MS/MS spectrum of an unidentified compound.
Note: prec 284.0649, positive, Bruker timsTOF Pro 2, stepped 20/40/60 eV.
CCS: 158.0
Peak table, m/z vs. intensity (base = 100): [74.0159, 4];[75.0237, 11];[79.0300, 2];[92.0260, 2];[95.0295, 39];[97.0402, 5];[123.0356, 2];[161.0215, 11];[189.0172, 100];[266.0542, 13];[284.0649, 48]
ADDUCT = [M+H]+
NEUTRAL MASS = 283.0569
PRECURSOR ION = C12H9F3N3O2+
FRAGMENTS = 266.0542 C12H7F3N3O+; 189.0172 C8H4F3O2+; 161.0215 C7H4F3O+
NEUTRAL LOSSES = H2O (water) to 266.0542
FORMULA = C12H8F3N3O2
RDBE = 9
GROUPS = amide; benzene ring; pyrimidine; trifluoromethyl
SMILES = O=C(Nc1ncccn1)c1ccc(OC(F)(F)F)cc1
NAME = N-(pyrimidin-2-yl)-4-(trifluoromethoxy)benzamide
